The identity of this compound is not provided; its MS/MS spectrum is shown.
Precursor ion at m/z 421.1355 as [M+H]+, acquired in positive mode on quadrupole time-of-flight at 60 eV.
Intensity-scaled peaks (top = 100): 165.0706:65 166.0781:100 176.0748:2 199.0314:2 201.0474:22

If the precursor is [M+H]+, then M = 421.1355 - 1.0073 = 420.1282 Da.
Of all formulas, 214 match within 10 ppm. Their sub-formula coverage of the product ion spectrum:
C14H16F4N8O3 +0.2 ppm, 100%
C22H20F4N2S -0.3 ppm, 100%
C28H21O2P +0.7 ppm, 100%
C21H25ClN2O3S +1.9 ppm, 100%
C21H25ClN2O3S and C28H21O2P explain the fragments about equally well. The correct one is C21H25ClN2O3S (+1.9 ppm, RDBE 10).
Fragment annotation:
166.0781 C13H10+, loss of C8H16ClN2O3S
165.0706 C13H9+, loss of C8H17ClN2O3S
Structural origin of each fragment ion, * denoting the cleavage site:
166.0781 *c1ccc(C(*)c2ccccc2)cc1
165.0706 *c1ccc(C(*)c2ccccc2)cc1
Output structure CCN(CC(=O)NC(c1ccccc1)c1ccc(Cl)cc1)C1CCS(=O)(=O)C1, formula C21H25ClN2O3S.
